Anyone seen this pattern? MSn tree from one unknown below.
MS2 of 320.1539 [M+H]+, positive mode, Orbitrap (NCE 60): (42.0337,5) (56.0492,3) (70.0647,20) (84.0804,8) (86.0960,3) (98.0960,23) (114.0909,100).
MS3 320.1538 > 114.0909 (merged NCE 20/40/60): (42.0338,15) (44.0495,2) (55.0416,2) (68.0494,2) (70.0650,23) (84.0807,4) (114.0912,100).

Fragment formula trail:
C15H22N5OS+ -(C9H10N4S)-> C6H12NO+
Question: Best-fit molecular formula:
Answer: C15H21N5OS
Question: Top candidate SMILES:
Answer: Cc1ccc(-c2nnc(SCCN3CCOCC3)n2N)cc1
